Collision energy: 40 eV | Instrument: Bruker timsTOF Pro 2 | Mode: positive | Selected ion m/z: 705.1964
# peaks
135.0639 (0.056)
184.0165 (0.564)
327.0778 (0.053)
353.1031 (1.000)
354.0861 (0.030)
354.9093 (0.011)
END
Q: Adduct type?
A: [2M+H]+
Q: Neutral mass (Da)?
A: 352.0938
Q: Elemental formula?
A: C15H17ClN4O4
Q: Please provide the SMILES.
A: c1c(C(=O)NC2COCC2Oc2cn[nH]c2)cnc(OCC)c1Cl
